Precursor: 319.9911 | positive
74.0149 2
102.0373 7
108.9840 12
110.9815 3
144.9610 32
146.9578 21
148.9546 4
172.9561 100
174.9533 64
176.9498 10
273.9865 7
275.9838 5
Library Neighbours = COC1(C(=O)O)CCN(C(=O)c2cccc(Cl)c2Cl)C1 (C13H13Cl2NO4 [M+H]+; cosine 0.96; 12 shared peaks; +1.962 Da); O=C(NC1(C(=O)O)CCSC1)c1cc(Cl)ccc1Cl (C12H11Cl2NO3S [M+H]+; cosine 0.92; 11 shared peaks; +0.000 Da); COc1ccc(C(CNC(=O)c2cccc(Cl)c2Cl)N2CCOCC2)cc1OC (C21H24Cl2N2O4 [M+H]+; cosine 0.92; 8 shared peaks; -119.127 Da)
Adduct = [M+H]+
Neutral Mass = 318.9837
Candidate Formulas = C12H11Cl2NO3S (+0.5 ppm), C7H5ClF3N3O6 (+6.0 ppm), C10H10Cl2F3NOS (+8.1 ppm); 70 CHNOPSFCl formulas within 10 ppm
Formula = C12H11Cl2NO3S
Smiles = O=C(NC1(C(=O)O)CCSC1)c1ccc(Cl)cc1Cl
Instrument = Bruker timsTOF Pro 2
Collision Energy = stepped 20/40/60 eV
Ccs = 162.8
